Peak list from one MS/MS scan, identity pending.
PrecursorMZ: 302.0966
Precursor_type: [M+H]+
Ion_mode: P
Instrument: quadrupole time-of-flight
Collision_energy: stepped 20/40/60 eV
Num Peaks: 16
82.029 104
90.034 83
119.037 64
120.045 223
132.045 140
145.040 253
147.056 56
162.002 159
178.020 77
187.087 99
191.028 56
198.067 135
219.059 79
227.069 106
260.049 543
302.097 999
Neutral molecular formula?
C15H15N3O2S
Deduced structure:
C(Sc1nc2ccccc2c(=O)n1CCC)c1ccon1
Putative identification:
2-{[(1,2-oxazol-3-yl)methyl]sulfanyl}-3-propyl-3,4-dihydroquinazolin-4-one
